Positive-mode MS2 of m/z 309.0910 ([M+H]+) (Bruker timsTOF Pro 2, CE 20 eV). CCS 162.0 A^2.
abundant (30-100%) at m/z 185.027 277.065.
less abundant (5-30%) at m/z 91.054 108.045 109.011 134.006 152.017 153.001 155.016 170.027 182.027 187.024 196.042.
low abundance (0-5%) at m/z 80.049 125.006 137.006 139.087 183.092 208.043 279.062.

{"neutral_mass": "308.0831", "precursor_ion": "C14H17N2O4S+", "fragments": "277.065 C13H13N2O3S+; 185.027 C8H9O3S+; 170.027 C7H8NO2S+; 155.016 C7H7O2S+; 91.054 C7H7+", "neutral_losses": "CH4O (methanol) to 277.065", "diagnostic_ions": "91.054 = benzyl/tropylium", "formula": "C14H16N2O4S", "rdbe": "8", "groups": "methoxy, aniline nitrogen, sulfonamide, benzene ring", "smiles": "C(OC)c1ccccc1S(=O)(=O)Nc1nocc1C1CC1"}
